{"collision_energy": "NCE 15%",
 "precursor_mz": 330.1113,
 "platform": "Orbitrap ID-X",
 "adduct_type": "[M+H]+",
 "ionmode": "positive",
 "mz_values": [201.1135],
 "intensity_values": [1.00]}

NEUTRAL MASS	329.1043
CANDIDATE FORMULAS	C11H21FNO7P (+0.2 ppm), C16H16ClN5O (-1.0 ppm), C11H16ClF4N5 (+3.0 ppm), C21H15NO3 (-3.6 ppm); 30 CHNOPSFCl formulas within 5 ppm
FORMULA	C16H16ClN5O
PRECURSOR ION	C16H17ClN5O+
SMILES	c1(N2CCC(COc3ccncc3Cl)CC2)nccnc1C#N
